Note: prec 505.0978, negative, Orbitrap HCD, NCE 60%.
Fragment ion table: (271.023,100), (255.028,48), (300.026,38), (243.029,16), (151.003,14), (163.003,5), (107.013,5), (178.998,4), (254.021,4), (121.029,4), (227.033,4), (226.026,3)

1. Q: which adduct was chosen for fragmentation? [M-H]-
2. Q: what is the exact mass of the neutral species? 506.1060
3. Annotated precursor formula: C23H21O13-
4. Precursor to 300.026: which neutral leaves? C8H13O6
5. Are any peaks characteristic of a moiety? 151.003 = flavonoid A-ring RDA ion (1,3A-)
6. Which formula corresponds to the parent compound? C23H22O13
7. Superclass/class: Flavonoid glycosides
8. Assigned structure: CC(=O)OCC1OC(Oc2c(-c3ccc(O)c(O)c3)oc3cc(O)cc(O)c3c2=O)C(O)C(O)C1O
9. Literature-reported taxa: Morus alba, Consolida oliveriana, Morus indica, Morus bombycis and 1 more
